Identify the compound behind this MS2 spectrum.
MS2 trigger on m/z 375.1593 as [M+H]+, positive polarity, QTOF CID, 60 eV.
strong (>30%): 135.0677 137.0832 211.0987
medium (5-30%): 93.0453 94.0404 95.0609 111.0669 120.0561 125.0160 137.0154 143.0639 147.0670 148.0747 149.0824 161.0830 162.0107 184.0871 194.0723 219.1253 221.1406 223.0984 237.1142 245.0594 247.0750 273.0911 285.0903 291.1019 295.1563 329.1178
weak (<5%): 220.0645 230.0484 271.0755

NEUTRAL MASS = 374.1510
PRECURSOR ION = C19H24ClN4O2+
FRAGMENTS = 223.0984 C13H11N4+, 211.0987 C12H11N4+, 184.0871 C11H10N3+, 120.0561 C6H6N3+, 94.0404 C4H4N3+
DIAGNOSTIC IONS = 125.0160 = chlorobenzyl
FORMULA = C19H23ClN4O2
RDBE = 10
GROUPS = aniline nitrogen; benzene ring; morpholine; pyrimidine; aryl chloride
SMILES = Clc1ccccc1C1CN(c2nccc(NC3CCCOC3)n2)CCO1
